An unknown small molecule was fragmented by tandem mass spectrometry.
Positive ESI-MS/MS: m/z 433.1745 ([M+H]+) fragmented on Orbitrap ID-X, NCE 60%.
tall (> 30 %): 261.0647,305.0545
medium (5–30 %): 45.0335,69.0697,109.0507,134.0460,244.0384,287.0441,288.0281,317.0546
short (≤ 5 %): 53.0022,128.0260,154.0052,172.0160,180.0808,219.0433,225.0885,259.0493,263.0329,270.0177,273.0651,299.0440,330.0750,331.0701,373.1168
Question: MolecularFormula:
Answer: C20H25ClN6O3
Question: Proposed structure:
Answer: CC(C)C(CO)Nc1nc(Nc2ccc(C(=O)O)c(Cl)c2)c2ncn(C(C)C)c2n1
Question: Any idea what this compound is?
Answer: Purvalanol B
